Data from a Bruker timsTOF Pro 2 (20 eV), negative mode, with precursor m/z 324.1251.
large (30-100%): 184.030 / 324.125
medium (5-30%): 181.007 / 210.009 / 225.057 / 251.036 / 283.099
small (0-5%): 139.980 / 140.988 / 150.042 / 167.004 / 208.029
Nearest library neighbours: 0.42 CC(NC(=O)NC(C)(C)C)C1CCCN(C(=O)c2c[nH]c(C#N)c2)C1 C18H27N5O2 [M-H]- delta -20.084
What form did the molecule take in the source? [M-H]-
Formula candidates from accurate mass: C12H19N7O2S (+0.9 ppm), C9H17F2N7O4 (+4.2 ppm), C13H20N5O3P (+6.2 ppm), C9H23N7O2S2 (-9.5 ppm), C15H21FN3O2P (-9.7 ppm); 43 CHNOPSFCl formulas within 10 ppm
What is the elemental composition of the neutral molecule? C12H19N7O2S
Can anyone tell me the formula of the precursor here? C12H18N7O2S-
Main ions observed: 251.036 C8H7N6O2S-, 225.057 C7H9N6OS-, 184.030 C5H6N5OS-
Functional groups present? urea, thioether
Give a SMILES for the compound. Cc1nn2c(SCCNC(=O)NC(C)(C)C)nnc2nc1O
